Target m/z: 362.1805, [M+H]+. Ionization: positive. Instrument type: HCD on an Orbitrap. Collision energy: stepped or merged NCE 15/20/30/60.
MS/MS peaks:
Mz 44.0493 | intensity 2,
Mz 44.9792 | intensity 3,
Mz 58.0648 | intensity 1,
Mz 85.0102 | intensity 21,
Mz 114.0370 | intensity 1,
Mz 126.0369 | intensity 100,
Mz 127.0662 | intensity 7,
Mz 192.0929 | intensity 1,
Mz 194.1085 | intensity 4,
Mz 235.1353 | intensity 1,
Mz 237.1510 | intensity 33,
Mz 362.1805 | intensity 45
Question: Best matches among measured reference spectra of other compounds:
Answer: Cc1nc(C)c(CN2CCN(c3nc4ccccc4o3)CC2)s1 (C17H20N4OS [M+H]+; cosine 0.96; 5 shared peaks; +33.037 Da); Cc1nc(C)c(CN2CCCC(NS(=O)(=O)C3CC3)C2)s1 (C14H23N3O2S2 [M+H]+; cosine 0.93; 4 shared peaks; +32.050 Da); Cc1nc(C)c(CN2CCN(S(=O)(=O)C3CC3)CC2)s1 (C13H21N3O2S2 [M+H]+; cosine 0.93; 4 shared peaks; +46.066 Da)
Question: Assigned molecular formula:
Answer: C18H24FN5S
Question: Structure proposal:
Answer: CCc1ncnc(N2CC3CN(Cc4sc(C)nc4C)CC3C2)c1F
